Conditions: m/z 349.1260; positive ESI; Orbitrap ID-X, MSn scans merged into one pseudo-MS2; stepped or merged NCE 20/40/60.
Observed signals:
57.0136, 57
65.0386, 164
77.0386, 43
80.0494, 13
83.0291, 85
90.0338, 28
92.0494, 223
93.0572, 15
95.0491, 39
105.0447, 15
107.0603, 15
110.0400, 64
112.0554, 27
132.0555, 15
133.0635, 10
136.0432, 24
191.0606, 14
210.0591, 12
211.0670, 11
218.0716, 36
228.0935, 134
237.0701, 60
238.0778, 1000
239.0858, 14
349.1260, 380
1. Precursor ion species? [M+H]+
2. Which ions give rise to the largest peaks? 238.0778 C14H9FN3+; 218.0716 C14H8N3+; 110.0400 C6H5FN+; 92.0494 C6H6N+; 77.0386 C6H5+
3. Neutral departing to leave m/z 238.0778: C6H6FN
4. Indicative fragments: 77.0386 = phenyl
5. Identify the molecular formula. C20H14F2N4
6. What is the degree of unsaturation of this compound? 15
7. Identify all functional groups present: aniline nitrogen, benzene ring, aryl fluoride
8. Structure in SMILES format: Fc1ccc(Nc2nc3ccccc3nc2Nc2ccc(F)cc2)cc1
9. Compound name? N2,N3-bis(4-fluorophenyl)quinoxaline-2,3-diamine
